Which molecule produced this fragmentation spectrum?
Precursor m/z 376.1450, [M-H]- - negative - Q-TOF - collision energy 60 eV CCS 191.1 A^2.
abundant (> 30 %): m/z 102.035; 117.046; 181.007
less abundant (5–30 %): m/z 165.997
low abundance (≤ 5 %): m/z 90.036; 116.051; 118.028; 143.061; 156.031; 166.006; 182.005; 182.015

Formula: C17H23N5O3S
Groups: amide, tertiary amine, nitrile, sulfonamide, benzene ring, piperazine
Smiles: CC(NS(=O)(=O)c1cccc(C#N)c1)C(=O)NCC1CN2CCN1CC2
